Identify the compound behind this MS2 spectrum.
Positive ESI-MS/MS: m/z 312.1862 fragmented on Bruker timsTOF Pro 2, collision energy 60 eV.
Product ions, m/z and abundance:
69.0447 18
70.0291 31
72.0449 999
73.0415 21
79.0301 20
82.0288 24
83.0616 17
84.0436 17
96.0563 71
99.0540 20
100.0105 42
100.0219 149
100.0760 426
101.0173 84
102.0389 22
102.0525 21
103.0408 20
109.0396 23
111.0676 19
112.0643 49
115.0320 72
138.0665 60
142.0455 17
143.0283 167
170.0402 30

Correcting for [M+H]+, the parent compound comes out at 312.1862 - 1.0073 = 311.1789 Da.
Formula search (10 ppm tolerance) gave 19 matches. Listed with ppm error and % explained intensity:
C11H26FN5O2S -0.6 ppm, 83%
C12H30N3O2PS -2.3 ppm, 82%
C14H25N5OS +3.0 ppm, 97%
C11H23F2N5O3 +6.5 ppm, 86%
Fragment-based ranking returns C14H25N5OS; error = +3.0 ppm, RDBE = 5.
The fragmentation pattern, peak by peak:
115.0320 C4H7N2S+, loss of C10H19N3O
100.0760 C5H10NO+, loss of C9H16N4S
72.0449 C3H6NO+, loss of C11H20N4S
70.0291 C3H4NO+, loss of C11H22N4S
Pretty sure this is CCN(CC)C(=O)N1CCN(c2nc(C(C)C)ns2)CC1 - formula checks out as C14H25N5OS.
